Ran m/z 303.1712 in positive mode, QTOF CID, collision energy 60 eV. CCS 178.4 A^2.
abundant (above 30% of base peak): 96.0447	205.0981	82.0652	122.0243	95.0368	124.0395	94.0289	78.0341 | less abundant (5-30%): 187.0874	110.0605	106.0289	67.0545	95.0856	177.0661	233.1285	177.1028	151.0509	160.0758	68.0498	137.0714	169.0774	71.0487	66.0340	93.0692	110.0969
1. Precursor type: [M+H]+
2. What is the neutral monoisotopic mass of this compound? 302.1630
3. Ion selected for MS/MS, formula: C17H23N2O3+
4. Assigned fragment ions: 205.0981 C11H13N2O2+; 122.0243 C6H4NO2+; 96.0447 C5H6NO+; 95.0368 C5H5NO+; 82.0652 C5H8N+
5. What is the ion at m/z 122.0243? C6H4NO2+
6. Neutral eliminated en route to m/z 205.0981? C6H10O
7. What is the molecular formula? C17H22N2O3
8. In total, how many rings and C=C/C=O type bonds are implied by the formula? 8
9. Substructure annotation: amide, pyridine, pyrrolidine
10. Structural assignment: O=C(c1ccnc(OC2CCOC2)c1)N1CCC2(CCC2)C1
